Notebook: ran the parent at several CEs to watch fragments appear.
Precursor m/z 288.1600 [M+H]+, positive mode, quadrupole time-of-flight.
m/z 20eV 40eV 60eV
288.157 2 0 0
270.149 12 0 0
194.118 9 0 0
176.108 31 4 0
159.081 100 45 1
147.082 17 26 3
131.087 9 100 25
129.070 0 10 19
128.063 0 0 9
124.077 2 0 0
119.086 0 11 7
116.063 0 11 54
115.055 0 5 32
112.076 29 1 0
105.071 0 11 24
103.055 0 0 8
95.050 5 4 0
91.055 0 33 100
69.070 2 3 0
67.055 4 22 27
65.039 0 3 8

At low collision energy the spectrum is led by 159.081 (C11H11O+); at high energy, 91.055 (C7H7+) takes over.
Q: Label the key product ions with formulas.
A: 270.149 C17H20NO2+; 176.108 C11H14NO+; 159.081 C11H11O+; 147.082 C10H11O+; 131.087 C10H11+; 129.070 C10H9+; 119.086 C9H11+; 116.063 C9H8+
Q: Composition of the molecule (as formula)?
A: C17H21NO3
Q: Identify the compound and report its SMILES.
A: Cc1ccccc1CC(CNC(=O)C1CC=CC1)C(=O)O
